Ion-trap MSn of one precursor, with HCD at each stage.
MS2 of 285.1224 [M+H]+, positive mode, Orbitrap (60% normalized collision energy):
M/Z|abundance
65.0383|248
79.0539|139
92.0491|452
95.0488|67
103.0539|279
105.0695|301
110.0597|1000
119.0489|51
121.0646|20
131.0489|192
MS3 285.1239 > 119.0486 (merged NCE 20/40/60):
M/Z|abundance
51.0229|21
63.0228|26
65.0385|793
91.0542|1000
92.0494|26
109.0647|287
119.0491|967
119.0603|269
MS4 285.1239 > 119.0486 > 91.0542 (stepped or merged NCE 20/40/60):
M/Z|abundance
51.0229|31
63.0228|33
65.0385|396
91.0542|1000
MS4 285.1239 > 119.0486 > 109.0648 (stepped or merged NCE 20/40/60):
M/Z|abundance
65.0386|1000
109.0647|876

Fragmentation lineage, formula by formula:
C16H17N2O3+ -(C8H10N2O2)-> C8H7O+ -(CO)-> C7H7+
1. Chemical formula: C16H16N2O3
2. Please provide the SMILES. Cc1cccc(C(=O)NCCc2ccc(C(=O)O)cc2)n1
